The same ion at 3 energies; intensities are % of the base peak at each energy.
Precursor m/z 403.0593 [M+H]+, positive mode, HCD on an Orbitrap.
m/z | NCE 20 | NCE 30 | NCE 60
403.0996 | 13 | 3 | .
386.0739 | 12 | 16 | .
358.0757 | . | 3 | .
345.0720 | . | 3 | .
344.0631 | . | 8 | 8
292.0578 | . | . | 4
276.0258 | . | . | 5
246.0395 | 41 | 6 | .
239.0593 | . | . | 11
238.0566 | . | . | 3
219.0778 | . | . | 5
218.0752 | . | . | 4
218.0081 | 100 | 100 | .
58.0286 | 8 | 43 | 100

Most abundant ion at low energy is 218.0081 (C8H6F2NO2S+); at high energy it is 58.0286 (C2H4NO+).
{"fragments": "246.0395 C10H10F2NO2S+; 218.0081 C8H6F2NO2S+; 58.0286 C2H4NO+", "formula": "C16H16F2N2O4S2", "class": "Benzene and substituted derivatives / Benzenesulfonamides", "name": "PEPA", "smiles": "NC(=O)COc1c(F)cc(SCCNS(=O)(=O)c2ccccc2)cc1F"}
